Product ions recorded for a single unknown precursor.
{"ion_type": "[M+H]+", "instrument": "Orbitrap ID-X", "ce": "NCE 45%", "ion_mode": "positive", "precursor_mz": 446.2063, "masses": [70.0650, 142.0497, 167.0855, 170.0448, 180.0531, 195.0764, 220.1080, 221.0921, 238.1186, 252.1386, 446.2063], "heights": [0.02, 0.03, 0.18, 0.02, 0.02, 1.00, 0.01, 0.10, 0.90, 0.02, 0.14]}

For [M+H]+ the neutral molecule weighs 446.2063 - 1.0073 = 445.1990.
My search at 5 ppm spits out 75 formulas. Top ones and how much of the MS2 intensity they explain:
C20H28N7O3P -0.2 ppm, 99%
C16H25F2N9O4 -1.6 ppm, 100%
C26H27N3O4 -2.5 ppm, 100%
Fragment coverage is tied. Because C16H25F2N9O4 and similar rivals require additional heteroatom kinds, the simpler C26H27N3O4 is chosen (-2.5 ppm; RDBE 15).
How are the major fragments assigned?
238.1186 C11H16N3O3+, loss of C15H12O
221.0921 C11H13N2O3+, loss of C15H15NO
195.0764 C9H11N2O3+, loss of C17H17NO
167.0855 C13H11+, loss of C13H17N3O4
Fragment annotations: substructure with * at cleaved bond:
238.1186 *NCCN1CCn2cc(OC)c(=O)cc2C1=O
221.0921 *CCN1CCn2cc(OC)c(=O)cc2C1=O
195.0764 *N1CCn2cc(OC)c(=O)cc2C1=O
167.0855 *C(c1ccccc1)c1ccccc1
Record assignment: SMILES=C1(=O)c2cc(=O)c(OC)cn2CCN1CCNC(=O)CC(c1ccccc1)c1ccccc1; formula=C26H27N3O4
